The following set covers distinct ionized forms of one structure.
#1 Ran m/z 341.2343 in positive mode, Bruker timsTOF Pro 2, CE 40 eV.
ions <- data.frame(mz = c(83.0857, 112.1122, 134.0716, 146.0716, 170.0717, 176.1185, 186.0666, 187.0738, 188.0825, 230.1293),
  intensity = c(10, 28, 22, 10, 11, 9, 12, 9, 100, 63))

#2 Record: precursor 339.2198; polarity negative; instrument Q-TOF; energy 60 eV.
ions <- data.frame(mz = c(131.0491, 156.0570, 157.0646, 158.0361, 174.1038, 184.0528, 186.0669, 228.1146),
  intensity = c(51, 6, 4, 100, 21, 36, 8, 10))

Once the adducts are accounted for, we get 340.2270 from 341.2343 as [M+H]+; 340.2271 from 339.2198 as [M-H]-.
Composition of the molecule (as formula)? C20H28N4O. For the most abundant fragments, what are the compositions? from the [M-H]- precursor, 228.1146 C13H14N3O-; 186.0669 C10H8N3O-; 184.0528 C10H6N3O-; 174.1038 C10H12N3-; 158.0361 C8H4N3O-. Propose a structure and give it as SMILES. CC(C)n1ncc2ccc(NC(=O)C3CN(C4CCCCC4)C3)cc21. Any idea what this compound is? 1-cyclohexyl-N-[1-(propan-2-yl)-1H-indazol-6-yl]azetidine-3-carboxamide.
